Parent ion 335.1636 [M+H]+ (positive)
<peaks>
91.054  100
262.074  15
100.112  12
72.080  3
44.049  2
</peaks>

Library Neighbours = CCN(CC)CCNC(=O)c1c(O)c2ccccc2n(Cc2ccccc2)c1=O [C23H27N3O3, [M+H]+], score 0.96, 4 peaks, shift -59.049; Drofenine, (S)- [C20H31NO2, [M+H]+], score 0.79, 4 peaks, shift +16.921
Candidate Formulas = C17H23ClN4O (+0.9 ppm), C16H23N4O2P (+1.4 ppm), C15H27FN2OS2 (+4.3 ppm), C12H23ClF4N4 (+4.7 ppm); 23 CHNOPSFCl formulas within 5 ppm
Formula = C17H23ClN4O
Precursor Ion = C17H24ClN4O+
Fragments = 262.074 C13H13ClN3O+; 100.112 C6H14N+; 91.054 C7H7+; 72.080 C4H10N+
Neutral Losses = C4H11N (diethylamine) to 262.074
Diagnostic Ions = 91.054 = benzyl/tropylium
Rdbe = 8
Smiles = CCN(CC)CCn1ncc(NCc2ccccc2)c(Cl)c1=O
Instrument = Orbitrap ID-X
Collision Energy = NCE 60
